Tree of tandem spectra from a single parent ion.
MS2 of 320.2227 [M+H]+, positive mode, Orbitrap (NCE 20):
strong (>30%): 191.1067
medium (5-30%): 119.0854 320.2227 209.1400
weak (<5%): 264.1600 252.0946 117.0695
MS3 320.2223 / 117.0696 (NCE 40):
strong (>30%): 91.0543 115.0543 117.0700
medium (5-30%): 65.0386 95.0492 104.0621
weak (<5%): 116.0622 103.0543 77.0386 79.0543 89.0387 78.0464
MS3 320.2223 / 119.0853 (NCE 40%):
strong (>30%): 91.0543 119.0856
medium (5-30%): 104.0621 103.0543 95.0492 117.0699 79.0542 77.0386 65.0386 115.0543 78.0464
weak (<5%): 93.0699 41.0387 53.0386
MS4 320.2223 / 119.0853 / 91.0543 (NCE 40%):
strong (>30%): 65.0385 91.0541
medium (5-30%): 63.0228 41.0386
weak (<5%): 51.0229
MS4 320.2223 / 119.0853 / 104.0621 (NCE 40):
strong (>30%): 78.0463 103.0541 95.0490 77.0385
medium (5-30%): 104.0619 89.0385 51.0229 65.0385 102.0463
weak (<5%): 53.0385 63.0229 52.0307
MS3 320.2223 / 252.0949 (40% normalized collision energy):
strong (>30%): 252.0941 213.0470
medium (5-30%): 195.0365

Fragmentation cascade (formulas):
C19H30NO3+, minus C10H21NO3 gives C9H9+
C19H30NO3+, minus C10H19NO3 gives C9H11+, minus C2H4 gives C7H7+
C19H30NO3+, minus C10H19NO3 gives C9H11+, minus CH3 gives C8H8+
{"formula": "C19H29NO3", "smiles": "C1COC(c2cc(C)c(CNC3CCOC(C)(C)C3)cc2C)O1"}
